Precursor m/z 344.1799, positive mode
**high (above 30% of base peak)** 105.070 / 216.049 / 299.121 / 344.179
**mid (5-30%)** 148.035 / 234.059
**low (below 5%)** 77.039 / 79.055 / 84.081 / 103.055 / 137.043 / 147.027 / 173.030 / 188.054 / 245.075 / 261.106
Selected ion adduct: [M+H]+. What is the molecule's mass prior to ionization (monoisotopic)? 343.1718. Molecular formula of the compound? C19H25N3OS. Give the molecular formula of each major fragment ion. 299.121 C17H19N2OS+, 216.049 C12H10NOS+, 105.070 C8H9+. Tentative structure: Cc1ccc(Cc2nc(C(=O)N3CCCC(N(C)C)C3)cs2)cc1. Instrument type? Bruker timsTOF Pro 2. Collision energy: 20/40/60 eV combined. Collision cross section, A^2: 181.1.
